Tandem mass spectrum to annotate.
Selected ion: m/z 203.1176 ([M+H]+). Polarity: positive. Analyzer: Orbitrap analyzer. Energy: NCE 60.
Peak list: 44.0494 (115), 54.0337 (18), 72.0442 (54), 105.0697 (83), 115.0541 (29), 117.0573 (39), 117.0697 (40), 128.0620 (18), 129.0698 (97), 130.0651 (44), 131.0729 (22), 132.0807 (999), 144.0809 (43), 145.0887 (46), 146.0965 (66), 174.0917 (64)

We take [M+H]+, so the intact neutral weighs 203.1176 - 1.0073 = 202.1103 Da.
Searching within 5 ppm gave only C12H14N2O (-1.4 ppm, RDBE 7), so the assignment is unambiguous.
Formulas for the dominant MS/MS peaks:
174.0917 C11H12NO+, loss of CH3N
146.0965 C10H12N+, loss of C2H3NO
132.0807 C9H10N+, loss of C3H5NO
129.0698 C10H9+, loss of C2H6N2O
105.0697 C8H9+, loss of C4H6N2O
72.0442 C3H6NO+, loss of C9H9N
44.0494 C2H6N+, loss of C10H9NO
Parts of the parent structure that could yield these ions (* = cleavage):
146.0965 *CC1c2ccccc2CCN1*
132.0807 *C1c2ccccc2CCN1*
105.0697 *CCc1ccccc1*
72.0442 *CNCC(*)=O
The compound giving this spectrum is L-Praziquanamine, C12H14N2O, SMILES O=C1CNCC2c3ccccc3CCN12.
Isomers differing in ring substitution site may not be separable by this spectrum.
